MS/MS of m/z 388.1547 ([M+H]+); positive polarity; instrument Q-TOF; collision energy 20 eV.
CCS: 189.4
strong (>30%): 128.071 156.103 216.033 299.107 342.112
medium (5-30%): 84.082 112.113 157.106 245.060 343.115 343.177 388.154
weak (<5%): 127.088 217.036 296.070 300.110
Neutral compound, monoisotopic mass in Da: 387.1464
Molecular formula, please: C16H25N3O6S
Which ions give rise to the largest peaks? 342.112 C14H20N3O5S+, 299.107 C13H19N2O4S+, 245.060 C9H13N2O4S+, 216.033 C8H10NO4S+, 156.103 C8H14NO2+, 128.071 C6H10NO2+, 112.113 C7H14N+, 84.082 C5H10N+
Which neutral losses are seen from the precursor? C2H6O (ethanol) to 342.112
Informative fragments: 84.082 = tetrahydropyridinium (piperidine type)
What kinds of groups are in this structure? ester, sulfonamide, carbamate, piperidine
Identify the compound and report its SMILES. C1CC(NS(=O)(=O)c2cc(C(=O)OCC)n(C)c2)CCN1C(=O)OCC
